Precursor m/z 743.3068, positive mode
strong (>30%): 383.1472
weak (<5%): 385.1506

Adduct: [2M+Na]+
Neutral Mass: 360.1586
Formula: C21H20N4O2
Rdbe: 14
Instrument: Bruker timsTOF Pro 2
Collision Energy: 20 eV
Ccs: 289.7
